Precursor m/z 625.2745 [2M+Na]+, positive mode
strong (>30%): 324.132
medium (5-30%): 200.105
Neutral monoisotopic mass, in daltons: 301.1426. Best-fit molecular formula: C16H19N3O3. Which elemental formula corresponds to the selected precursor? C32H38N6NaO6+. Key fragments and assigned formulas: 324.132 C16H19N3NaO3+; 200.105 C11H15NNaO+. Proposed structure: COc1ccc(C2CCCN2C(=O)Nc2cc(C)on2)cc1. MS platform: Bruker timsTOF Pro 2. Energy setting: 40 eV. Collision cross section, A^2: 262.8.
